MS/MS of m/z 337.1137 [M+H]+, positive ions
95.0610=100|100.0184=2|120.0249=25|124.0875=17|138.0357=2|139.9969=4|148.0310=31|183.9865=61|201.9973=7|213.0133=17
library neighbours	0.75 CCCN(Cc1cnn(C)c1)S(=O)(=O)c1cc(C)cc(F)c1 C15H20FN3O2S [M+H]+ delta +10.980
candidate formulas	C15H17FN4O2S (+2.4 ppm), C11H17FN4O7 (-5.1 ppm), C15H14F2N4O3 (+9.0 ppm); 85 CHNOPSFCl formulas within 10 ppm
formula	C15H17FN4O2S
groups	nitrile, sulfonamide, benzene ring, pyrazole, aryl fluoride
smiles	CCCN(Cc1cnn(C)c1)S(=O)(=O)c1cccc(F)c1C#N
name	2-cyano-3-fluoro-N-[(1-methyl-1H-pyrazol-4-yl)methyl]-N-propylbenzene-1-sulfonamide
instrument	Bruker timsTOF Pro 2
collision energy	40 eV
ccs	170.5
